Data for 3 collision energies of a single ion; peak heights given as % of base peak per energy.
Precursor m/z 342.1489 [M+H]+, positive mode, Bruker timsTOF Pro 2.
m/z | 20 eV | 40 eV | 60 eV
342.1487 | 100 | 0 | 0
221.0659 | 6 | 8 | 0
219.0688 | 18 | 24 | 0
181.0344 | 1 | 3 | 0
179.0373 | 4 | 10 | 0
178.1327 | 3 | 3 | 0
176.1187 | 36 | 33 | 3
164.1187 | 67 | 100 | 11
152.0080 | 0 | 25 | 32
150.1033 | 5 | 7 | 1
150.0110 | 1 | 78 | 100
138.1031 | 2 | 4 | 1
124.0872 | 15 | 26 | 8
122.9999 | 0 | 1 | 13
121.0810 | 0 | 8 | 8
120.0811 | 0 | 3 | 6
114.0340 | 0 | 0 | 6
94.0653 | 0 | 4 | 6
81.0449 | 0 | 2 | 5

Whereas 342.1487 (C18H21ClN5+) is the most intense fragment under gentle conditions, 150.0110 (C8H5ClN+) prevails under harsh ones.
- Formula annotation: C18H20ClN5
- What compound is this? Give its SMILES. CN(C)c1ccc(C2CCCN2Cc2ccc(C#N)cc2Cl)nn1
